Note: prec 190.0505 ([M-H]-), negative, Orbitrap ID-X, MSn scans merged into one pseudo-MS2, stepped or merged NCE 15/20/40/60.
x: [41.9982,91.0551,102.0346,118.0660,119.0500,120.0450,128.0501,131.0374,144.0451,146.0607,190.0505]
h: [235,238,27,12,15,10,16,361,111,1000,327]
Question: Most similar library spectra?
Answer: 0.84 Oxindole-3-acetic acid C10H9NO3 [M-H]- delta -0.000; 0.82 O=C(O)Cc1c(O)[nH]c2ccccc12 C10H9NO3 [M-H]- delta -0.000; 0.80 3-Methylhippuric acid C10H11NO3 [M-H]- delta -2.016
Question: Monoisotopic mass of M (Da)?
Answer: 191.0582
Question: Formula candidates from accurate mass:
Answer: C8H11F2NS (-1.3 ppm), C10H9NO3 (-2.4 ppm), C5H9F4NO2 (+4.4 ppm); 4 CHNOPSFCl formulas within 5 ppm
Question: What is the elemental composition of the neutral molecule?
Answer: C10H9NO3
Question: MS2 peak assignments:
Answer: 146.0607 C9H8NO-, 131.0374 C8H5NO-, 91.0551 C7H7-
Question: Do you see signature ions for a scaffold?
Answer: 41.9982 = cyanate
Question: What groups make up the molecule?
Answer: carboxylic acid; lactam; benzene ring
Question: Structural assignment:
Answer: O=C(O)CN1Cc2ccccc2C1=O
